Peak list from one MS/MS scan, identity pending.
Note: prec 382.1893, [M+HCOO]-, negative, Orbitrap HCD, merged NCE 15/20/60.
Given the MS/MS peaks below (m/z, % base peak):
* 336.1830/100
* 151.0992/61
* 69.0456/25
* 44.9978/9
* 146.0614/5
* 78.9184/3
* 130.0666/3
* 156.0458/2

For [M+HCOO]- the neutral molecule weighs 382.1893 - 44.9982 = 337.1911.
Candidates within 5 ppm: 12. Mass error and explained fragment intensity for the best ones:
C11H25ClFN9 +1.6 ppm, 90%
C19H23N5O +2.5 ppm, 94%
C19H31NS2 +3.9 ppm, 52%
C13H25F2N5O3 -4.3 ppm, 90%
C11H27N7O3S +4.4 ppm, 90%
The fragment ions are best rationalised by C19H23N5O (delta +2.5 ppm, RDBE 11).
Peak-by-peak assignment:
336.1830 C19H22N5O-, loss of formic acid from the adduct (CH2O2)
151.0992 C7H11N4-, loss of C13H13NO3
The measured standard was 1-[2-(4-ETHYL-4H-1,2,4-TRIAZOL-3-YL)PIPERIDIN-1-YL]-2-(1H-INDOL-3-YL)ETHAN-1-ONE (C19H23N5O), SMILES CCn1cnnc1C1CCCCN1C(=O)Cc1c[nH]c2ccccc12.
